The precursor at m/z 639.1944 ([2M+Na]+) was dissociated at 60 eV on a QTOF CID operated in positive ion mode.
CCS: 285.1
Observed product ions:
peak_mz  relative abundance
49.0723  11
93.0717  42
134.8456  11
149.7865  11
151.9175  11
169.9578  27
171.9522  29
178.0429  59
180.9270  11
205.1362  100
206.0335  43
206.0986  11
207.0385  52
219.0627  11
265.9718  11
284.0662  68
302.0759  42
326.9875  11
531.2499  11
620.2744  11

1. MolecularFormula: C15H12N6O2
2. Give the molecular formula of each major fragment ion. 207.0385 C8H4N6Na+
3. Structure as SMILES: Cc1cnc(Cn2cnc3c(nnn3-c3ccccc3)c2=O)o1
4. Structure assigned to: 6-[(5-methyl-1,3-oxazol-2-yl)methyl]-3-phenyl-3H,6H,7H-[1,2,3]triazolo[4,5-d]pyrimidin-7-one
